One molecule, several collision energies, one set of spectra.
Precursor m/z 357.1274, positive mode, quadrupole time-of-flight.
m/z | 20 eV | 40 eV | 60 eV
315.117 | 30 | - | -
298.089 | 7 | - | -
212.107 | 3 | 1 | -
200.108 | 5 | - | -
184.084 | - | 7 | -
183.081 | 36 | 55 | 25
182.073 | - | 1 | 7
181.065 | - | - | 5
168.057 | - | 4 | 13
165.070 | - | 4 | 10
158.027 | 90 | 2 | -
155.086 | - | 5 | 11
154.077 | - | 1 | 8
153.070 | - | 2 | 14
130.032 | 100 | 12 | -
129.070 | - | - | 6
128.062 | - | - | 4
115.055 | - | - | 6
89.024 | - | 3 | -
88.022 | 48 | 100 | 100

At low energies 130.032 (C5H8NOS+) dominates the spectrum; 88.022 (C3H6NS+) does so at high energies.
Name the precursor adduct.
[M+H]+
Fragment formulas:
315.117 C17H19N2O2S+; 183.081 C13H11O+; 168.057 C12H8O+; 158.027 C6H8NO2S+; 155.086 C12H11+; 153.070 C12H9+; 130.032 C5H8NOS+; 88.022 C3H6NS+
What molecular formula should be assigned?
C19H20N2O3S
Which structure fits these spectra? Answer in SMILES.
CC(=O)N1CSCC1C(=O)NCc1cccc(Oc2ccccc2)c1
Which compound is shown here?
(4R)-3-acetyl-N-[(3-phenoxyphenyl)methyl]-1,3-thiazolidine-4-carboxamide
